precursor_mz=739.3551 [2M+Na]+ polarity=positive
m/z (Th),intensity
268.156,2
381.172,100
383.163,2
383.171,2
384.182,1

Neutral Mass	358.1827
Formula	C19H26N4OS
Fragments	381.172 C19H26N4NaOS+
Instrument	Bruker timsTOF Pro 2
Collision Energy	20/40/60 eV combined
Ccs	278.0
